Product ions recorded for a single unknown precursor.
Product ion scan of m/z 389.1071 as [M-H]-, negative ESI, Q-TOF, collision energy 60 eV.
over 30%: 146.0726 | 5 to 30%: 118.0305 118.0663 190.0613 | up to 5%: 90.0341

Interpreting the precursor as [M-H]- gives M = 389.1071 + 1.0073, i.e. 390.1144 Da.
A 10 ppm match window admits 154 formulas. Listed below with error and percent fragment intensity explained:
C13H22N6O4S2 0.0 ppm, 100%
C16H19ClN8S +0.5 ppm, 100%
C18H16F2N4O4 +1.1 ppm, 100%
C13H14N10O5 -1.2 ppm, 100%
C12H18N6O9 +2.2 ppm, 100%
Fragments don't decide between C18H16F2N4O4 and C13H14N10O5 here. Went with C18H16F2N4O4 (+1.1 ppm, RDBE 12).
Assigned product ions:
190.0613 C9H8N3O2-, loss of C9H7F2NO2
146.0726 C8H8N3-, loss of C10H7F2NO4
118.0663 C8H8N-, loss of C10H7F2N3O4
Observed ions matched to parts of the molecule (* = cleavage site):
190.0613 *OC(=O)c1ccc2c(c1)nnn2CC
146.0726 *c1ccc2c(c1)nnn2CC
Annotated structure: {[2-(difluoromethoxy)phenyl]carbamoyl}methyl 1-ethyl-1H-1,2,3-benzotriazole-5-carboxylate (C18H16F2N4O4), CCn1nnc2cc(C(=O)OCC(=O)Nc3ccccc3OC(F)F)ccc21
